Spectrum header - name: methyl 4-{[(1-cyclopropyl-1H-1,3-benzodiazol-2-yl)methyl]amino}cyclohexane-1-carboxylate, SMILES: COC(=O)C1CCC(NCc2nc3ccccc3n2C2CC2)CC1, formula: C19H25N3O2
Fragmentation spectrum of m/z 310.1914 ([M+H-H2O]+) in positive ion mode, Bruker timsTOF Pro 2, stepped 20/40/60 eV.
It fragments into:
mz,intensity
102.0345,8
129.0454,5
129.0577,3
129.1025,39
130.0654,5
131.0598,4
132.0673,5
137.0719,6
143.0608,11
155.0608,3
156.0685,36
169.0756,22
170.0834,6
171.0924,100
182.0981,4
310.1921,71
Ion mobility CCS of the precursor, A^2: 174.8
